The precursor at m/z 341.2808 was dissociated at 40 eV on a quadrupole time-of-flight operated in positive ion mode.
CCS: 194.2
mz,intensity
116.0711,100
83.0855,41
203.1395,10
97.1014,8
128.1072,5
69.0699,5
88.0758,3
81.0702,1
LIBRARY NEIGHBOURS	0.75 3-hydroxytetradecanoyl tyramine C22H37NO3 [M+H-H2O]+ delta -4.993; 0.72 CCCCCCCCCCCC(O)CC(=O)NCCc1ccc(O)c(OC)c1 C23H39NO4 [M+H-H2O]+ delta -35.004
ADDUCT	[M+H]+
NEUTRAL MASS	340.2726
FORMULA	C19H36N2O3
FRAGMENTS	203.1395 C9H19N2O3+, 116.0711 C5H10NO2+, 83.0855 C6H11+
SMILES	CC(C)C1CCC(C)CC1OCC(=O)NCC(C)N1CCOCC1
